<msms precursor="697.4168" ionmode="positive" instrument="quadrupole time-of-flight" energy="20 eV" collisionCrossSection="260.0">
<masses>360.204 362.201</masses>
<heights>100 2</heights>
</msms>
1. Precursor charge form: [2M+Na]+
2. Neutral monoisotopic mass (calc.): 337.2154
3. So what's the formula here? C21H27N3O
4. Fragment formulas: 360.204 C21H27N3NaO+
5. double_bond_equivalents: 10
